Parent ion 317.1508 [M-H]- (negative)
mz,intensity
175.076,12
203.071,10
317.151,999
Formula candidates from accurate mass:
C17H22N2O4 (+0.4 ppm), C10H19F5N6 (-3.3 ppm), C11H23N6O3P (+3.6 ppm), C12H22F4N2O3 (+4.5 ppm); 18 CHNOPSFCl formulas within 5 ppm
Predicted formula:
C17H22N2O4
Molecular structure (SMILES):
COc1ccccc1C1C(C(C)=O)=C(O)C(=O)N1CCN(C)C
MS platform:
Orbitrap ID-X
Collision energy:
20% (normalized)
